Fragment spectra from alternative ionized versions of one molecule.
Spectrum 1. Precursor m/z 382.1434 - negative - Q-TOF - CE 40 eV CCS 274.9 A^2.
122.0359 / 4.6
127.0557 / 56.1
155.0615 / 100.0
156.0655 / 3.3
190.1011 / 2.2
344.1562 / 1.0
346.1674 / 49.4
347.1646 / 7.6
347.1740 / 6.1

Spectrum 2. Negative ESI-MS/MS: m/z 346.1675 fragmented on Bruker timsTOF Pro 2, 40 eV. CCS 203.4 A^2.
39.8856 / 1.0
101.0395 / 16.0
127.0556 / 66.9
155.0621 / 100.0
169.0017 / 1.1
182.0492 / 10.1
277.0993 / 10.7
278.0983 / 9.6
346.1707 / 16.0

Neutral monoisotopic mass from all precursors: 347.1740 from 382.1434 as [M+Cl]-; 347.1748 from 346.1675 as [M-H]-.
1. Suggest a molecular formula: C20H21N5O
2. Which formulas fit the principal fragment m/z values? from the [M+Cl]- precursor, 346.1674 C20H20N5O-; 155.0615 C10H7N2-; 122.0359 C5H4N3O-
3. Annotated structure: Cc1c(NC(=O)c2cnnc(-c3ccccc3)c2)cnn1C1CCCC1
